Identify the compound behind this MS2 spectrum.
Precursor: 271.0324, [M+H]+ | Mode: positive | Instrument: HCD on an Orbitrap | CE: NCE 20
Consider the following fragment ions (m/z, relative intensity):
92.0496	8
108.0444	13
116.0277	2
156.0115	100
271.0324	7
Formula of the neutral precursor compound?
C9H10N4O2S2
Give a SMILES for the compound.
n1nc(NS(=O)(=O)c2ccc(N)cc2)sc1C
Compound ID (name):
sulfamethizole
